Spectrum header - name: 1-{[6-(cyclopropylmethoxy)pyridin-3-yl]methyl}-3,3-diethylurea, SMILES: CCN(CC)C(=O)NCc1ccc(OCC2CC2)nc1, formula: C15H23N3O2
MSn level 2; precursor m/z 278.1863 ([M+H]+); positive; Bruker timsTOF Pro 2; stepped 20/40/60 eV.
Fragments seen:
Major (>30%): 151.051 [C7H7N2O2+],224.140 [C11H18N3O2+]. Moderate (5-30%): 133.040 [C7H5N2O+],278.187 [C15H24N3O2+],205.098 [C11H13N2O2+],105.045 [C6H5N2+],74.097 [C4H12N+]. Minor (<5%): 78.034 [C5H4N+],106.029 [C6H4NO+],109.053 [C6H7NO+],117.103 [C5H13N2O+],108.045 [C6H6NO+],100.076 [C5H10NO+].
Collision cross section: 172.8
